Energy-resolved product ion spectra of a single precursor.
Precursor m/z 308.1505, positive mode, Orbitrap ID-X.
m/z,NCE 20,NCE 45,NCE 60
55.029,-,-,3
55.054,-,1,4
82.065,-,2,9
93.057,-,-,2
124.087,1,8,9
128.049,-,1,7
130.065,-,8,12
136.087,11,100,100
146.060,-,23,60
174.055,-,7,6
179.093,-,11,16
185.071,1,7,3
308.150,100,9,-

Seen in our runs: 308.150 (C17H18N5O+) tops the low-energy scan, 136.087 (C7H10N3+) tops the high-energy scan.
Adduct	[M+H]+
Fragments	179.093 C8H11N4O+; 136.087 C7H10N3+; 130.065 C9H8N+
Formula	C17H17N5O
Smiles	O=C(NCc1nnc2n1CCCC2)c1ccc2ccccc2n1
